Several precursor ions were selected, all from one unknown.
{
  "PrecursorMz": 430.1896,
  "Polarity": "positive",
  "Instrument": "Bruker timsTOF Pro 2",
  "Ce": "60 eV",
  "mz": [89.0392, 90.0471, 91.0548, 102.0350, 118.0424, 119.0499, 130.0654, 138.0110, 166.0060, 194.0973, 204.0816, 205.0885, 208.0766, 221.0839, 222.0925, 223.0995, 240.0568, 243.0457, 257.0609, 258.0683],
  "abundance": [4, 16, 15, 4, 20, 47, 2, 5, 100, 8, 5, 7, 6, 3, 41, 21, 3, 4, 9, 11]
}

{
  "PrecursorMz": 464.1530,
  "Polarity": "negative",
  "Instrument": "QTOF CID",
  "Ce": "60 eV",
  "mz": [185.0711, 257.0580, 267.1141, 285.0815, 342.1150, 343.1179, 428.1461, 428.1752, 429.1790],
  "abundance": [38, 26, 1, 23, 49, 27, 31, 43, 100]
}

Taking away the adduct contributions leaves 429.1823 from 430.1896 as [M+H]+; 429.1836 from 464.1530 as [M+Cl]-.
What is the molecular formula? C23H28ClN3O3. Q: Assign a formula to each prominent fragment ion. from the [M+Cl]- precursor, 429.1790 C23H28ClN3O3-; 428.1752 C23H27ClN3O3-; 343.1179 C19H20ClN2O2-; 185.0711 C11H9N2O-. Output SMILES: c1ccc(CN2CCOCC2)cc1C(=O)Nc1ccc(Cl)c(CN2CCOCC2)c1. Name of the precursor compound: N-{4-chloro-3-[(morpholin-4-yl)methyl]phenyl}-3-[(morpholin-4-yl)methyl]benzamide.
